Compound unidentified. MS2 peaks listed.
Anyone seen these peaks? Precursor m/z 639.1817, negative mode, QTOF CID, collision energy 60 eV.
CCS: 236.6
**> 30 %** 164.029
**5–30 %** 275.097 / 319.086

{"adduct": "[2M-H]-", "neutral_mass": "320.0943", "precursor_ion": "C28H31N8O6S2-", "fragments": "164.029 C7H6N3S-", "formula": "C14H16N4O3S", "rdbe": "9", "groups": "carboxylic acid, amide, piperidine, pyrazole, thiazole", "smiles": "Cn1cc(-c2ncc(C(=O)N3CCCC(C(=O)O)C3)s2)cn1"}
